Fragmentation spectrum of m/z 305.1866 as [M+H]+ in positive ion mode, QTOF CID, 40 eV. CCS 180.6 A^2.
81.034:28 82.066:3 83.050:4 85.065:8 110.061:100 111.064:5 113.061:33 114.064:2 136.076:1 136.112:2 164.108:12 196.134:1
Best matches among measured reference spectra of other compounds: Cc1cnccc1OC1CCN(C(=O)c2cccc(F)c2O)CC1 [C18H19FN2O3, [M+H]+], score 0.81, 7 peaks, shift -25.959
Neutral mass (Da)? 304.1787
Formula: C17H24N2O3
Peak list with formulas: 164.108 C10H14NO+, 113.061 C6H9O2+, 110.061 C6H8NO+, 85.065 C5H9O+, 81.034 C5H5O+
Does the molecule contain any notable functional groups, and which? amide; methoxy; pyridine; piperidine
What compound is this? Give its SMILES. c1(OC2CCN(C(=O)C3(COC)CC3)CC2)ccncc1C
